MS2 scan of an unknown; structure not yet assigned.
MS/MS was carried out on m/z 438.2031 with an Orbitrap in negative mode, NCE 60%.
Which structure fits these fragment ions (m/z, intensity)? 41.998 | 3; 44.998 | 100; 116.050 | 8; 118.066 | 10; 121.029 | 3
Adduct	[M+HCOO]-
Formula	C23H27N3O3
Smiles	CC(C(=O)NCc1ccc(C(=O)N2CCOCC2)cc1)N1CCc2ccccc21
